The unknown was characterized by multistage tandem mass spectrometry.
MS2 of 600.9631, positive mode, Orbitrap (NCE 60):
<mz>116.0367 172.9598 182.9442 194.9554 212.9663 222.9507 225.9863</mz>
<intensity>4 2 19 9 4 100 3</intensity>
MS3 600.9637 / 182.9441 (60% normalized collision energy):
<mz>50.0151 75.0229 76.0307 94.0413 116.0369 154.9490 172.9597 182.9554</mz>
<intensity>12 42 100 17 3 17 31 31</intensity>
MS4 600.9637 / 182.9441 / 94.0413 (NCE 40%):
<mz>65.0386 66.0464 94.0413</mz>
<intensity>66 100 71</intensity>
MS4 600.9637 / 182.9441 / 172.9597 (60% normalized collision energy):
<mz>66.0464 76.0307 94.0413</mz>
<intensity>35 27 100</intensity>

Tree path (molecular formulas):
C25H20Br2ClN4O2+, minus C18H16BrClN4O gives C7H4BrO+
{"adduct": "[M+H]+", "formula": "C25H19Br2ClN4O2", "smiles": "O=C(c1cnn2cc(Br)ccc12)N1CCN(C(=O)c2ccc(Br)cc2)C(c2ccc(Cl)cc2)C1", "name": "eIF4A3-IN-2"}
